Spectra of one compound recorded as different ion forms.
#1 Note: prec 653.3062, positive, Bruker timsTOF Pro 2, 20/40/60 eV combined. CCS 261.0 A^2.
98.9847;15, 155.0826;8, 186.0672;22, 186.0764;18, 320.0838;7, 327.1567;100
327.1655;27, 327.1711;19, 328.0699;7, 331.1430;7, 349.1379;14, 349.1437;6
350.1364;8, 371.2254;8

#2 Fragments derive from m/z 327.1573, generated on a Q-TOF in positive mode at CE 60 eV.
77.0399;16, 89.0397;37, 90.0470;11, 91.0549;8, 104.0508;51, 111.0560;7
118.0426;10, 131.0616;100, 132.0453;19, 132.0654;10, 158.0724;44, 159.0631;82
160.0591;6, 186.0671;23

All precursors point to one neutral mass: 326.1495 from 653.3062 as [2M+H]+; 326.1500 from 327.1573 as [M+H]+.
1. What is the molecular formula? C16H18N6O2
2. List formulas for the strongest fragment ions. from the [M+H]+ precursor, 186.0671 C10H8N3O+, 158.0724 C9H8N3+, 132.0453 C8H6NO+, 104.0508 C7H6N+, 89.0397 C7H5+
3. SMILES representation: Cc1cc(-n2cncn2)ccc1C(=O)N1CCN2C(=O)NCC2C1
